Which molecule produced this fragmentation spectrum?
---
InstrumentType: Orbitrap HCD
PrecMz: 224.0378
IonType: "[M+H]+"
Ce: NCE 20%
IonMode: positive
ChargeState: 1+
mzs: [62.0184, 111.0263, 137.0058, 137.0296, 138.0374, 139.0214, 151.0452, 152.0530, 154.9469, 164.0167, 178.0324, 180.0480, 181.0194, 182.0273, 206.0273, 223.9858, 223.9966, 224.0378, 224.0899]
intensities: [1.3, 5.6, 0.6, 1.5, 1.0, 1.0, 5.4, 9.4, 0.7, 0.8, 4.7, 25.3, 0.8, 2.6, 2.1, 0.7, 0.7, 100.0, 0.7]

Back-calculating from [M+H]+, 224.0378 - 1.0073 yields a neutral mass of 223.0305 Da.
5 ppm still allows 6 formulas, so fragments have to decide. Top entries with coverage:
C8H3F2N5O -0.2 ppm, 9%
C10H9NO3S +0.9 ppm, 99%
C8H11F2NS2 +1.9 ppm, 38%
C7H10FNO4S -4.2 ppm, 17%
Note: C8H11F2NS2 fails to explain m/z 180.0480, but C10H9NO3S accounts for it as C9H10NOS+.
Fragment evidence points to C10H9NO3S; deviation +0.9 ppm, 7 rings plus double bonds.
My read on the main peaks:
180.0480 C9H10NOS+, loss of carbon dioxide (CO2)
178.0324 C9H8NOS+, loss of formic acid (or H2O + CO) (CH2O2)
152.0530 C8H10NS+, loss of C2O3
151.0452 C8H9NS+, loss of C2HO3
Possible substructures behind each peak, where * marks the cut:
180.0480 *c1cc(-c2csc(C)n2)c(C)o1
178.0324 *c1cc(-c2csc(C)n2)c(C)o1
We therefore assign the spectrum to Cc1nc(-c2cc(C(=O)O)oc2C)cs1, a compound of formula C10H9NO3S.
